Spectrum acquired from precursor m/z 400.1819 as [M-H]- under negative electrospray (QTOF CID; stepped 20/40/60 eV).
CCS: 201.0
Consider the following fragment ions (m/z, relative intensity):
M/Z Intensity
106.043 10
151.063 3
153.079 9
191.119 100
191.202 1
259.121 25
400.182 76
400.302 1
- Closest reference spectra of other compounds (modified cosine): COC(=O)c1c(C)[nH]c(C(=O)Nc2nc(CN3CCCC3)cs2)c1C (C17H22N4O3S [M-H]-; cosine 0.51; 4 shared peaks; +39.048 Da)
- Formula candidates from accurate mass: C20H27N5O2S (+1.6 ppm), C18H34Cl2FNO3 (-2.0 ppm), C22H25F2N3O2 (-5.8 ppm), C24H29ClFNO (-7.5 ppm); 84 CHNOPSFCl formulas within 10 ppm
- Molecular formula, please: C20H27N5O2S
- Precursor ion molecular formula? C20H26N5O2S-
- Fragment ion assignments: 191.119 C11H15N2O-
- Neutral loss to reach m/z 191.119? C9H11N3OS
- Canonical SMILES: O=C(Nc1nnc(C2CCCCC2)s1)N1CCN(Cc2cccc(O)c2)CC1
